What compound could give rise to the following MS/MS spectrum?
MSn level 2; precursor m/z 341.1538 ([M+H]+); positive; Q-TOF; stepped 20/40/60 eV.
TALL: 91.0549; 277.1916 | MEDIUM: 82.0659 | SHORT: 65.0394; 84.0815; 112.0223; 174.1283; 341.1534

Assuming [M+H]+, subtracting the adduct gives 341.1538 - 1.0073 = 340.1465 Da for the neutral.
Searched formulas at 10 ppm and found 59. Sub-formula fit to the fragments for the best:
C13H25FN2O5S -0.9 ppm, 97%
C17H20N6S -1.4 ppm, 78%
C16H24N2O4S +2.5 ppm, 100%
C10H25N6O3PS +5.5 ppm, 100%
Candidate C16H24N2O4S preferred (+2.5 ppm, RDBE 6); candidates such as C10H25N6O3PS achieve the same coverage only with more heteroatom kinds.
Explaining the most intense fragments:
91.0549 C7H7+, loss of C9H18N2O4S; benzyl/tropylium
82.0659 C5H8N+, loss of C11H17NO4S
Spectrum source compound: COC(C)C(=O)NC1CCN(S(=O)(=O)Cc2ccccc2)CC1, C16H24N2O4S.
